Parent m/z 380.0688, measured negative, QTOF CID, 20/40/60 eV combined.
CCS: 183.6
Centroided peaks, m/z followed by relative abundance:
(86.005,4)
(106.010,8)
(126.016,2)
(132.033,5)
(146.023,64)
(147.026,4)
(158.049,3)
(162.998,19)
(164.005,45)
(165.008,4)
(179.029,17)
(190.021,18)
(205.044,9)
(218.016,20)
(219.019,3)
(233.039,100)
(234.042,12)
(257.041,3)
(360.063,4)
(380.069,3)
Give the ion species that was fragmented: [M-H]-. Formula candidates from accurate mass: C17H14F3N3O2S (+0.5 ppm), C16H16ClF4NO3 (+1.6 ppm), C11H12F4N7O2P (+9.1 ppm); 154 CHNOPSFCl formulas within 10 ppm. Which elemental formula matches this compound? C17H14F3N3O2S. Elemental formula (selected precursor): C17H13F3N3O2S-. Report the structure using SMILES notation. COc1ccc2nc(SC(C)C(=O)Nc3ccc(F)c(F)c3F)[nH]c2c1. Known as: 2-[(6-methoxy-1H-1,3-benzodiazol-2-yl)sulfanyl]-N-(2,3,4-trifluorophenyl)propanamide.
